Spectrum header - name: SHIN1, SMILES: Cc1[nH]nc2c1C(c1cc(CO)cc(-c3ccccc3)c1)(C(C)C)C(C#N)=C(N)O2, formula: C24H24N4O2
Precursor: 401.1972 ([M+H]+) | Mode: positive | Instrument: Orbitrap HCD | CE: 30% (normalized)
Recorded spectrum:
# mass/charge,Intensity (%),label
317.1653,100,C21H21N2O+
340.1323,79,C23H18NO2+
219.1172,77,C17H15+
111.0553,42,
383.1874,37,C24H23N4O+
179.0858,31,C14H11+
99.0553,27,C4H7N2O+
318.1731,26,C21H22N2O+
125.0709,18,
285.1393,15,C20H17N2+
151.0867,15,C8H11N2O+
401.1982,8,C24H25N4O2+
